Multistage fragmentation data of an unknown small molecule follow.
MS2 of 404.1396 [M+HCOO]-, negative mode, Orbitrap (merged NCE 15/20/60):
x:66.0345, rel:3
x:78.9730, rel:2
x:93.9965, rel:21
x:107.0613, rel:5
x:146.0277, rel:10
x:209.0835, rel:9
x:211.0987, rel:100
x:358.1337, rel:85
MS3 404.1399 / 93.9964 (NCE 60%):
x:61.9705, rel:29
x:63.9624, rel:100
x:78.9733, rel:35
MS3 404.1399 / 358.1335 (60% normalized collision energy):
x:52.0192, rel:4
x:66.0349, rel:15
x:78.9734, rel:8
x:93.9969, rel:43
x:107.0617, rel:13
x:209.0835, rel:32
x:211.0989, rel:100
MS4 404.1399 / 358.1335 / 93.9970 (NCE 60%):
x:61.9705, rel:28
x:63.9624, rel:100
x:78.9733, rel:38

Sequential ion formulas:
C18H22N5O4S-, minus C17H18N4O2 gives CH4NO2S-
C18H22N5O4S-, minus CH2O2 gives C17H20N5O2S-, minus C16H16N4 gives CH4NO2S-
formula	C17H21N5O2S
smiles	c1(-c2nc3c(c(NC4CC(NS(C)(=O)=O)C4)n2)CCC3)cccnc1
